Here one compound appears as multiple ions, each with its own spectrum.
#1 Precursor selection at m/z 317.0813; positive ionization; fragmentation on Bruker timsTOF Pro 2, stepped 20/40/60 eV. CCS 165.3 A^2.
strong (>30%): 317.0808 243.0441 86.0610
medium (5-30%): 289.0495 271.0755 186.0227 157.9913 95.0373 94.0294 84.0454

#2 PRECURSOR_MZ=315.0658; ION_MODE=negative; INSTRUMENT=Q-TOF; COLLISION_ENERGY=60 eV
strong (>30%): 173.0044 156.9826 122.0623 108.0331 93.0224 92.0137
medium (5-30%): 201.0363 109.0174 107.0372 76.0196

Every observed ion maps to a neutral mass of 316.0740 from 317.0813 as [M+H]+, 316.0731 from 315.0658 as [M-H]-.
Question: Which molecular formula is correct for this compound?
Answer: C12H16N2O6S
Question: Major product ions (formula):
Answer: from the [M-H]- precursor, 173.0044 C5H5N2O3S-, 122.0623 C7H8NO-, 93.0224 C5H3NO-, 92.0137 C5H2NO-, 76.0196 C5H2N-
Question: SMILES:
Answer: CCOc1ccc(S(=O)(=O)N2CCOC(C(=O)O)C2)cn1
